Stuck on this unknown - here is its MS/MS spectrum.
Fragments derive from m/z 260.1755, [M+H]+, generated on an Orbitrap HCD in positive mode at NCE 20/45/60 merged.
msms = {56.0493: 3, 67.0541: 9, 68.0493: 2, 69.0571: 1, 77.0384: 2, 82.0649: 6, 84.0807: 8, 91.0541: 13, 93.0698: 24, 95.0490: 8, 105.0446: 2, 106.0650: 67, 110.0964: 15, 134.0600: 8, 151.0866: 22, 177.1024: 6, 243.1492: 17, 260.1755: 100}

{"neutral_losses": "H3N (ammonia) to 243.1492", "diagnostic_ions": "84.0807 = tetrahydropyridinium (piperidine type)", "formula": "C15H21N3O", "rdbe": "7", "smiles": "O=C(CCc1ccncc1)NC1CC2CCC(C1)N2"}
